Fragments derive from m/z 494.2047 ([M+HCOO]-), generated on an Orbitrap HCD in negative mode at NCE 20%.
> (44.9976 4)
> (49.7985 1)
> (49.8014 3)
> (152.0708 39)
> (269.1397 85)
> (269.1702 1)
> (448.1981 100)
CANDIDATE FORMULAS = C24H27N5O4 (+0.4 ppm), C21H33F2NO5S (+3.9 ppm), C20H35NO8S (-4.1 ppm); 73 CHNOPSFCl formulas within 5 ppm
FORMULA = C24H27N5O4
SMILES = COc1ccc(-c2ccc(N3CCN(C(=O)Nc4cc(OC)cc(OC)c4)CC3)nn2)cc1
